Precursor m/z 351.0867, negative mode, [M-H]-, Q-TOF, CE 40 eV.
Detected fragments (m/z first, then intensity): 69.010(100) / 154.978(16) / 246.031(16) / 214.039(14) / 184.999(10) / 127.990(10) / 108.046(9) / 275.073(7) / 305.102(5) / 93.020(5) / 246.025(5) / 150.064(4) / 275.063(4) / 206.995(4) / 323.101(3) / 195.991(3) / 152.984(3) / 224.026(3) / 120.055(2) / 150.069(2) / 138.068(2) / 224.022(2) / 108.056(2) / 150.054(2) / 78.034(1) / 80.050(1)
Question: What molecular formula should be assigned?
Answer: C15H17ClN4O4
Question: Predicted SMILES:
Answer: CCOc1ncc(C(=O)NC2(c3ncon3)CCOCC2)cc1Cl
Question: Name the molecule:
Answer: 5-chloro-6-ethoxy-N-[4-(1,2,4-oxadiazol-3-yl)oxan-4-yl]pyridine-3-carboxamide
